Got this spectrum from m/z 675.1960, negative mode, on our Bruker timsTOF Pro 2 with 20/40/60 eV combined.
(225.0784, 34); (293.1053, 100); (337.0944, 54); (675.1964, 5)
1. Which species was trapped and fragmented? [2M-H]-
2. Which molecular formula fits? C17H14N4O4
3. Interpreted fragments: 337.0944 C17H13N4O4-; 293.1053 C16H13N4O2-; 225.0784 C12H9N4O-
4. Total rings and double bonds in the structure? 13
5. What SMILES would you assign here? O=C(O)c1ccc(C(=O)Nc2cccc(-c3nc(C4CC4)n[nH]3)c2)o1
